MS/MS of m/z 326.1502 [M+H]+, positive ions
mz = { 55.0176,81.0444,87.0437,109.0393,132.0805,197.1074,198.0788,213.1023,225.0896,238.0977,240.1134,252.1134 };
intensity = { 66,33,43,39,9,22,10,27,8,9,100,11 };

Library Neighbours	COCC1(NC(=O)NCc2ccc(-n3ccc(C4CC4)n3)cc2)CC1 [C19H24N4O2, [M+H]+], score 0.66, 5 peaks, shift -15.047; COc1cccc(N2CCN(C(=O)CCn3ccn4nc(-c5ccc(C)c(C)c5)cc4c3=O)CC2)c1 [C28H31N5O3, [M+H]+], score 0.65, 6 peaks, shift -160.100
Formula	C18H19N3O3
Fragments	240.1134 C14H14N3O+, 87.0437 C4H7O2+, 55.0176 C3H3O+
Smiles	O(C)C(=O)CCn1ccn2nc(-c3ccc(C)c(C)c3)cc2c1=O
Instrument	Orbitrap ID-X
Collision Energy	NCE 60%
